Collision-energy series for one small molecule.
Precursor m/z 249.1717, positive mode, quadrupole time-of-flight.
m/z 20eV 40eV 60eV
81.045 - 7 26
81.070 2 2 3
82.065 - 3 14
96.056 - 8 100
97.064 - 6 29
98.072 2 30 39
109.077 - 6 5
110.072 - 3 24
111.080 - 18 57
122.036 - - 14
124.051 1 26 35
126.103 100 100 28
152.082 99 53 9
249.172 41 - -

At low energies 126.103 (C6H12N3+) dominates the spectrum; 96.056 (C4H6N3+) does so at high energies.
Adduct: [M+H]+
Formula: C13H20N4O
Smiles: CCc1cc(NC(=O)NC2CC3CC3C2)n(C)n1
